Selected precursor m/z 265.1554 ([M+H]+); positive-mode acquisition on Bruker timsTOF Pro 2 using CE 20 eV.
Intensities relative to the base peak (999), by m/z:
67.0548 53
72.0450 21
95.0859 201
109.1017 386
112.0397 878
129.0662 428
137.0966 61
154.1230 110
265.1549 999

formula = C14H20N2O3
smiles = COc1cc(CNC(=O)CC2CC3CCC2C3)on1
name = 2-{bicyclo[2.2.1]heptan-2-yl}-N-[(3-methoxy-1,2-oxazol-5-yl)methyl]acetamide
